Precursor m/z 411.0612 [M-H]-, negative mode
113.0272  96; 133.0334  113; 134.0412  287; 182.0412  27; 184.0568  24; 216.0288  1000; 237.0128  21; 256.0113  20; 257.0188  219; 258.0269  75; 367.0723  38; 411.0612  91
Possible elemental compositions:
C18H18ClF5OS (-0.6 ppm), C13H24ClF2O6PS (-0.7 ppm), C23H15ClF2O3 (+1.7 ppm), C21H14F2N2O3S (-2.0 ppm), C26H14ClFO2 (+4.5 ppm); 141 CHNOPSFCl formulas within 5 ppm
Elemental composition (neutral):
C21H14F2N2O3S
Propose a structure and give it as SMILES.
O=C(Cn1c(=O)n(Cc2ccc(F)cc2)c(=O)c2sccc21)c1ccc(F)cc1
MS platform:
Orbitrap ID-X, MSn scans merged into one pseudo-MS2
CE:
stepped or merged NCE 20/30/40/60
